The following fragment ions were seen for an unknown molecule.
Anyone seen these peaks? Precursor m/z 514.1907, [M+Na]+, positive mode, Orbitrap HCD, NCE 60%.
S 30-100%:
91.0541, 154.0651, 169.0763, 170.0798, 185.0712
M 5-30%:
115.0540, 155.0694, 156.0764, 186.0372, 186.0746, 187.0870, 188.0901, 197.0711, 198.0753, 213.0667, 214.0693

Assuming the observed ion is [M+Na]+, M is 514.1907 - 22.9892 = 491.2015 Da.
Mass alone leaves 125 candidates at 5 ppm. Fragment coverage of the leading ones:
C22H29N5O8 -0.3 ppm, 100%
C18H25F4N9O3 -0.3 ppm, 100%
C23H28ClF2N7O +0.6 ppm, 100%
C22H28F2N7O2P +0.9 ppm, 100%
C19H29F3N7O3P -1.4 ppm, 100%
Candidate C22H29N5O8 preferred (-0.3 ppm, RDBE 11); candidates such as C18H25F4N9O3 achieve the same coverage only with more heteroatom kinds.
Interpretation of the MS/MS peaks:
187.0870 C11H11N2O+, loss of C11H18N3NaO7
185.0712 C11H9N2O+, loss of C11H20N3NaO7
156.0764 C6H10N3O2+, loss of C16H19N2NaO6
91.0541 C7H7+, loss of C15H22N5NaO8; benzyl/tropylium
Candidate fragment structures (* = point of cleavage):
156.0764 *NC(=O)C(C)NC(=O)C(C)N*
91.0541 *Cc1ccccc1
Formula C22H29N5O8 - structure CCOC(=O)C=CC(=O)N(CC(N)=O)NC(=O)C(C)NC(=O)C(C)NC(=O)OCc1ccccc1.
A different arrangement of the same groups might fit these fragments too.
